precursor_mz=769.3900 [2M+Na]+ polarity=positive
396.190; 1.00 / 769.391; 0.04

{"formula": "C20H27N3O4", "fragments": "396.190 C20H27N3NaO4+", "rdbe": "9", "instrument": "Bruker timsTOF Pro 2", "collision_energy": "20 eV", "ccs": "276.0"}
